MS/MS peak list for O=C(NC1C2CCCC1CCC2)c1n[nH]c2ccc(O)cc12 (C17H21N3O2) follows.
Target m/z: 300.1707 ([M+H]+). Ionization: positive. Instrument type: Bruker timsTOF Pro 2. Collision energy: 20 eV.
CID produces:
data <- data.frame(x = c(178.0618, 161.0354, 300.1705, 123.1172, 81.0701),
  intensity = c(100, 66, 35, 11, 8),
  annotation = c("C8H8N3O2+", "C8H5N2O2+", "C17H22N3O2+", "C9H15+", "C6H9+"))
